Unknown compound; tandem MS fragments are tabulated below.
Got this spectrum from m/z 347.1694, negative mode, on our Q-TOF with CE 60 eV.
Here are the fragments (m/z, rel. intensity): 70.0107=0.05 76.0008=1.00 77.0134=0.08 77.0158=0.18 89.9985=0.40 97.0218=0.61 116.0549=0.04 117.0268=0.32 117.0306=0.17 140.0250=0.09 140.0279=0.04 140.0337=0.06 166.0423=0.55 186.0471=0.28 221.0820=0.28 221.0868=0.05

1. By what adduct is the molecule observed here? [M-H]-
2. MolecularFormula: C18H22F2N4O
3. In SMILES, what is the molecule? Cc1ccccc1CN1CCC(NC(=O)c2cc(C(F)F)[nH]n2)CC1
